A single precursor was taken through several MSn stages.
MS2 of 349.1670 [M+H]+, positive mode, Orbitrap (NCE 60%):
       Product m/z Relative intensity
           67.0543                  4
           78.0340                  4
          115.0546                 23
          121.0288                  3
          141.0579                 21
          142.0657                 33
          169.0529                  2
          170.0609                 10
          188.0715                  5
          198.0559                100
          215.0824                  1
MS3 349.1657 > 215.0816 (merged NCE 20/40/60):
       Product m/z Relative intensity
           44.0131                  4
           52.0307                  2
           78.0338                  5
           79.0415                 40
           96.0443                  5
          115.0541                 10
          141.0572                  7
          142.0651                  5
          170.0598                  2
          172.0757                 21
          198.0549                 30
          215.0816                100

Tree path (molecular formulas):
C20H21N4O2+ -(C8H10N2)-> C12H11N2O2+
Formula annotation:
C20H20N4O2
Give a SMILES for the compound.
c1(C(=O)NC2CC(Cn3cccn3)C2)ccc(Oc2cccnc2)cc1
